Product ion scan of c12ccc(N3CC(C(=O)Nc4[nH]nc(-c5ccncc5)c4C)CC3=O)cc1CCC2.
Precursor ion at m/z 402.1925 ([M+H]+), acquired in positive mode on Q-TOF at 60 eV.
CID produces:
moz:117.057; abundance:52 | moz:130.065; abundance:90 | moz:145.076; abundance:48 | moz:146.093; abundance:71 | moz:201.076; abundance:48 | moz:211.098; abundance:69 | moz:229.108; abundance:100 | moz:257.104; abundance:51
